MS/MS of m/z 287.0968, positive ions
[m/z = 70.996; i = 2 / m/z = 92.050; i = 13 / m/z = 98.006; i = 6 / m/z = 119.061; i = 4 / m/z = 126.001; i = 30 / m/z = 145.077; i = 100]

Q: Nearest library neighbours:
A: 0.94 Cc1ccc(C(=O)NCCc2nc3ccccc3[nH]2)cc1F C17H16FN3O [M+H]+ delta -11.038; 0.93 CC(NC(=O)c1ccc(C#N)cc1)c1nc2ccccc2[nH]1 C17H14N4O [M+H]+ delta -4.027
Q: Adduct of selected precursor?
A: [M+H]+
Q: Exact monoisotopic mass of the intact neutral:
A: 286.0888
Q: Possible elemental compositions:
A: C14H14N4OS (+2.4 ppm), C12H21Cl2FO2 (-2.6 ppm), C12H16FN2O3P (+4.4 ppm), C15H15N2O2P (+8.4 ppm); 37 CHNOPSFCl formulas within 10 ppm
Q: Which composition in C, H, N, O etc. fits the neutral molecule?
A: C14H14N4OS
Q: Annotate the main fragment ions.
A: 145.077 C9H9N2+; 126.001 C5H4NOS+; 119.061 C7H7N2+; 98.006 C4H4NS+
Q: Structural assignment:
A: Cc1ncsc1C(=O)NC(C)c1nc2ccccc2[nH]1
Q: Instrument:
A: Bruker timsTOF Pro 2
Q: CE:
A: 40 eV
Q: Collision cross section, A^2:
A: 168.2
